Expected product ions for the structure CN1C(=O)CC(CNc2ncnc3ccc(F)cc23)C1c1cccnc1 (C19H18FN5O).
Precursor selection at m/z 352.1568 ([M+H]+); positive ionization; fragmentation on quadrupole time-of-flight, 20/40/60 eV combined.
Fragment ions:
92.050 / 0.04; 117.058 / 0.04; 118.066 / 0.06
121.077 / 0.02; 130.066 / 0.06; 132.081 / 0.03 "C9H10N+"
146.061 / 0.03 "C9H8NO+"; 147.036 / 0.07 "C8H4FN2+"; 149.052 / 0.08 "C8H6FN2+"
164.063 / 0.05 "C8H7FN3+"; 176.063 / 0.28 "C9H7FN3+"; 177.103 / 0.10 "C10H13N2O+"
186.060 / 0.03 "C11H7FN2+"; 189.103 / 0.03 "C11H13N2O+"; 325.146 / 0.03 "C18H18FN4O+"
335.131 / 0.06 "C19H16FN4O+"; 352.158 / 1.00 "C19H19FN5O+"
